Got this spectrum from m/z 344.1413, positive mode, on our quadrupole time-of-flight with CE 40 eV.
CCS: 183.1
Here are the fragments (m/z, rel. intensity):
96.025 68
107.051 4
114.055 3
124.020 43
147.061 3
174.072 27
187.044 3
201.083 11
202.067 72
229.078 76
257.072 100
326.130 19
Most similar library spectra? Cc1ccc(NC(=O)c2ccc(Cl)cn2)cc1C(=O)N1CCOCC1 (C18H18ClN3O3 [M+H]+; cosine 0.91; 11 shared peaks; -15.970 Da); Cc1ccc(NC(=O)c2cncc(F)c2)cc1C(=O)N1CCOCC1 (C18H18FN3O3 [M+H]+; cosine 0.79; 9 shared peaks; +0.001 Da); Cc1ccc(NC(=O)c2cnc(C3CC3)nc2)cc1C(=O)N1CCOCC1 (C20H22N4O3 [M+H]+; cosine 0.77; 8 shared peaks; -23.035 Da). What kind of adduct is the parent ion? [M+H]+. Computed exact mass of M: 343.1332. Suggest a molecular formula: C18H18FN3O3. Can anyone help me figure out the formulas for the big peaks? 257.072 C14H10FN2O2+; 229.078 C13H10FN2O+; 96.025 C5H3FN+. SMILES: Cc1ccc(NC(=O)c2ccc(F)cn2)cc1C(=O)N1CCOCC1.
